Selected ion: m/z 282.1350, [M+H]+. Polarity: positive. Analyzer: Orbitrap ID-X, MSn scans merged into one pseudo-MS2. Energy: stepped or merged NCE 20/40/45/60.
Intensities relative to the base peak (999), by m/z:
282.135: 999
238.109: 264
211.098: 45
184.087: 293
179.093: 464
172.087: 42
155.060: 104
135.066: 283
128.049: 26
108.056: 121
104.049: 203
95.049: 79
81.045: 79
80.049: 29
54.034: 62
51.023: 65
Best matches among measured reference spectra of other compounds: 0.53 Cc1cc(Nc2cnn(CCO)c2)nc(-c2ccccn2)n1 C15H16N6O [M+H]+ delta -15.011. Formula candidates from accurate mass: C15H15N5O (+0.2 ppm), C11H20FNO6 (+0.9 ppm), C12H16FN5O2 (-3.8 ppm); 9 CHNOPSFCl formulas within 5 ppm. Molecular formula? C15H15N5O. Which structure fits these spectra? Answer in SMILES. OCCn1cc(Nc2ccnc(-c3ccccc3)n2)cn1.
